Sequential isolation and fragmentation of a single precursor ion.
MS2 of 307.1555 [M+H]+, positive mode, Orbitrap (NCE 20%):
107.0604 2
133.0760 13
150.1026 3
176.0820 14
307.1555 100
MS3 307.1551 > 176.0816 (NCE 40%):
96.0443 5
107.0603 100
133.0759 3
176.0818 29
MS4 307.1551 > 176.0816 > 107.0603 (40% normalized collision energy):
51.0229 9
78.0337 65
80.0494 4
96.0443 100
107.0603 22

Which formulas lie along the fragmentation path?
C18H19N4O+ -(C9H9N)-> C9H10N3O+ -(C3H3NO)-> C6H7N2+
Question: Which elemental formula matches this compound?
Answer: C18H18N4O
Question: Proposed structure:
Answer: C(C(=O)NC1CN(c2ccccn2)C1)c1c[nH]c2ccccc12
